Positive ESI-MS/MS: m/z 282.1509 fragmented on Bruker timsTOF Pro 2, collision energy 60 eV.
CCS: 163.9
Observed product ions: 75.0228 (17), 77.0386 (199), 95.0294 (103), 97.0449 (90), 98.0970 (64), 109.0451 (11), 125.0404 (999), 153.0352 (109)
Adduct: [M+H]+
Formula: C15H20FNO3
Groups: carboxylic acid, alcohol, tertiary amine, benzene ring, aryl fluoride
Smiles: O=C(O)c1ccc(CN2CCCCCC2CO)c(F)c1
